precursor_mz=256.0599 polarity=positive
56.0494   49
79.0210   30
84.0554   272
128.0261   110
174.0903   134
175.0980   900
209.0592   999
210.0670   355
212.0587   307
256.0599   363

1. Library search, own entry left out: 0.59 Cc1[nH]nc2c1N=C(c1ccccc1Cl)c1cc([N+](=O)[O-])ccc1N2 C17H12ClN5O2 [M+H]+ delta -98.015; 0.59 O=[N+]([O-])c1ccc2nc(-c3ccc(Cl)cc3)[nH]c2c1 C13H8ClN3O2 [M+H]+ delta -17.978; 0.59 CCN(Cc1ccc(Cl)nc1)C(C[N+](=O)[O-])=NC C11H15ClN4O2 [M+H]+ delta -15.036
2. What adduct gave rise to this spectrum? [M+H]+
3. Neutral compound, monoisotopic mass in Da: 255.0523
4. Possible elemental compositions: C9H10ClN5O2 (+1.3 ppm), C14H9NO4 (-2.1 ppm), C7H9N7O2S (-4.8 ppm), C5H8F3N7S (+4.8 ppm); 12 CHNOPSFCl formulas within 5 ppm
5. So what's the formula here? C9H10ClN5O2
6. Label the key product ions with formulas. 210.0670 C9H11ClN4+, 209.0592 C9H10ClN4+, 175.0980 C9H11N4+
7. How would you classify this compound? Organic nitrogen compounds > Organonitrogen compounds > Guanidines
8. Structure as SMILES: O=[N+]([O-])NC1=NCCN1Cc1ccc(Cl)nc1
9. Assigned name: Imidacloprid
10. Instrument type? Orbitrap ID-X
11. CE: NCE 15
